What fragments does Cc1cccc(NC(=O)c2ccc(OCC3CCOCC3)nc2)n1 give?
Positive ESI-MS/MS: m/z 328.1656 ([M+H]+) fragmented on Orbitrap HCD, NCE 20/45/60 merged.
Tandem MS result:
# 30-100%
328.1652; 99.0801
# 5-30%
110.0597; 122.0234; 69.0696; 212.0819; 109.0757; 310.1552; 92.0492; 81.0695
# 0-5%
230.0925; 57.0333
